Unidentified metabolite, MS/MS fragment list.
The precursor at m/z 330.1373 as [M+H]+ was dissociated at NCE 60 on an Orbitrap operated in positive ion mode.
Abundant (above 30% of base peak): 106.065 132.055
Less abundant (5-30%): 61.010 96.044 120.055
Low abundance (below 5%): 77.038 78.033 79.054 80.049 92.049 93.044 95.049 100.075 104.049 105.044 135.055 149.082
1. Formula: C16H19N5OS
2. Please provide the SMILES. CSCCC(C(=O)NCc1nnc2ccccn12)n1cccc1
